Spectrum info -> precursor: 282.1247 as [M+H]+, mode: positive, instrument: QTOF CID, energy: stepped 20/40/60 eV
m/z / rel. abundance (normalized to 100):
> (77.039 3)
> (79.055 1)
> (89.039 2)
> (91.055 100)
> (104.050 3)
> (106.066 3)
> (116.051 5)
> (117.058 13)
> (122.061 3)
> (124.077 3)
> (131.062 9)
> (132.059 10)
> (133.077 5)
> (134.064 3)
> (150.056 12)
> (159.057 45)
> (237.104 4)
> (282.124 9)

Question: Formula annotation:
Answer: C16H15N3O2
Question: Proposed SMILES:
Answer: c1ccccc1Cc1noc(-c2noc3c2CCCC3)n1
